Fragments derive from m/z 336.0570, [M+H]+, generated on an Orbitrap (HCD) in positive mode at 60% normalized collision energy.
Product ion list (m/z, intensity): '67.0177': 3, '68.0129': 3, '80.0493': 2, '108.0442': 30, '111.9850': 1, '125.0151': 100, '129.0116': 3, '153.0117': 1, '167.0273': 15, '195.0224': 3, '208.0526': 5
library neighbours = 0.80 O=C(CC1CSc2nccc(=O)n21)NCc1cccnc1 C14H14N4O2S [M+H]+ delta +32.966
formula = C15H14ClN3O2S
fragments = 208.0526 C11H11ClNO+, 167.0273 C7H7N2OS+, 125.0151 C7H6Cl+, 68.0129 C3H2NO+
rdbe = 10
smiles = O=C(CC1CSc2nccc(=O)n21)NCc1ccccc1Cl
